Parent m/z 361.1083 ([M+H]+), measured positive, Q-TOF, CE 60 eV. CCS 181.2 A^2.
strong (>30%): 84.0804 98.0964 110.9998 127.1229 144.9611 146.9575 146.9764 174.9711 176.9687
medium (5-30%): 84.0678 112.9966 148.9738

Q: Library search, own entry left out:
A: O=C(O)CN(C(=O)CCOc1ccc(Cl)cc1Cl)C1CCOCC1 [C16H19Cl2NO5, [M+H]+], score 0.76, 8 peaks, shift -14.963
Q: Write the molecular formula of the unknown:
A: C16H22Cl2N2O3
Q: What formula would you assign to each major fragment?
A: 174.9711 C7H5Cl2O+, 144.9611 C6H3Cl2+, 110.9998 C6H4Cl+
Q: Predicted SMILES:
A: CC(O)CN1CCN(C(=O)CCOc2ccc(Cl)cc2Cl)CC1
Q: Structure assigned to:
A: 3-(2,4-dichlorophenoxy)-1-{4-[(2R)-2-hydroxypropyl]piperazin-1-yl}propan-1-one
